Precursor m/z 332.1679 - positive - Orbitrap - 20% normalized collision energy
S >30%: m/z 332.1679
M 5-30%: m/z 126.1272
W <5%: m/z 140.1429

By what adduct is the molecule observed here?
[M+H]+
Neutral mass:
331.1606
Which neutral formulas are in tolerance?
C19H25NO2S (+0.1 ppm), C17H19F2N5 (-0.7 ppm), C9H23F2N7O2S (+1.3 ppm), C13H28Cl2FN3O (+3.9 ppm), C12H22FN7OS (+4.7 ppm); 20 CHNOPSFCl formulas within 5 ppm
Molecular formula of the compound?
C19H25NO2S
Fragment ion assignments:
126.1272 C8H16N+
Connectivity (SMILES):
CC1CCCN(C(C)CS(=O)(=O)c2ccc3ccccc3c2)C1
